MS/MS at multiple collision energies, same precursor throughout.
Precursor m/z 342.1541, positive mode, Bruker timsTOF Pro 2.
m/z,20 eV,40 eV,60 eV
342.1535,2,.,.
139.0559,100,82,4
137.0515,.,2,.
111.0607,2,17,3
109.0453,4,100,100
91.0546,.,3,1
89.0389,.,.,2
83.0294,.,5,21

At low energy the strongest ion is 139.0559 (C8H8FO+), but at high energy 109.0453 (C7H6F+) outgrows it.
- Precursor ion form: [M+H]+
- Determine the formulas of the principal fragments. 139.0559 C8H8FO+; 111.0607 C7H8F+; 109.0453 C7H6F+; 83.0294 C5H4F+
- Best-fit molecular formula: C17H24FNO3S
- Inferred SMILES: COc1ccc(F)cc1CS(=O)CC(=O)NCC1CCCCC1
